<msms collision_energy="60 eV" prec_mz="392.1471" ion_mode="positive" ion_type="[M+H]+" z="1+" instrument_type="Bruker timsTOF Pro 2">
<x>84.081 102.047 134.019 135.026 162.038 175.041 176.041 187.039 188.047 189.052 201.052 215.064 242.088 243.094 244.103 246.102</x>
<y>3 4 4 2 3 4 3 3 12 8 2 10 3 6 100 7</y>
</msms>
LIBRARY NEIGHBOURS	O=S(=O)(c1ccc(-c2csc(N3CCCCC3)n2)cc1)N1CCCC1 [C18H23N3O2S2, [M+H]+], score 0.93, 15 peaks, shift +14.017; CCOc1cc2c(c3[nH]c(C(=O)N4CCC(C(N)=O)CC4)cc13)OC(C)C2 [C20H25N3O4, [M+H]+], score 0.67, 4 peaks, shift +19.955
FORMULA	C19H25N3O2S2
FRAGMENTS	244.103 C14H16N2S+; 243.094 C14H15N2S+; 215.064 C12H11N2S+
SMILES	O=S(=O)(c1ccc(-c2csc(N3CCCCC3)n2)cc1)N1CCCCC1
